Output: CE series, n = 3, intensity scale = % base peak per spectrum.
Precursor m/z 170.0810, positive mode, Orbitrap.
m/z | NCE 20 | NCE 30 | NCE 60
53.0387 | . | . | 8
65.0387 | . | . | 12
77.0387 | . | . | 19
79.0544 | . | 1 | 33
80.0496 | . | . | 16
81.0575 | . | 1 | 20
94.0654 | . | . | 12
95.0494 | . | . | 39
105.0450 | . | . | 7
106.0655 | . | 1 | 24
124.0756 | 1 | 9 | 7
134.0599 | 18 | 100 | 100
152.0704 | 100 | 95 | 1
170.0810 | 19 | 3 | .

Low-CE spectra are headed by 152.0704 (C8H10NO2+); high-CE spectra are headed by 134.0599 (C8H8NO+).
Question: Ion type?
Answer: [M+H]+
Question: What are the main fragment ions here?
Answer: 152.0704 C8H10NO2+; 134.0599 C8H8NO+; 106.0655 C7H8N+; 94.0654 C6H8N+; 81.0575 C5H7N+; 80.0496 C5H6N+
Question: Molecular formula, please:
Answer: C8H11NO3
Question: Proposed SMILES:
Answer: c1(CO)cnc(C)c(O)c1CO
Question: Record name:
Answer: pyridoxine
